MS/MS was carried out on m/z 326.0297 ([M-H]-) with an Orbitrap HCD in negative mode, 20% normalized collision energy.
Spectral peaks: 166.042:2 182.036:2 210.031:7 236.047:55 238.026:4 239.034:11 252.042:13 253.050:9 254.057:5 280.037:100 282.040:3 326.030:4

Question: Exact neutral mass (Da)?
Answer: 327.0379
Question: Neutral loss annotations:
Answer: NO2 (a nitro radical) to 280.037
Question: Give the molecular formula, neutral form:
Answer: C16H9NO7
Question: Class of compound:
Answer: Phenanthrenes and derivatives
Question: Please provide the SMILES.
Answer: c12cc(O)ccc1cc([N+](=O)[O-])c1c(C(=O)O)cc3c(c12)OCO3
Question: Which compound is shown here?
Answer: Aristolochic acid C
Question: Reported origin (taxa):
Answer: Aristolochia zollingeriana, Aristolochia pubescens, Aristolochia kankauensis, Aristolochia kaempferi and 1 more
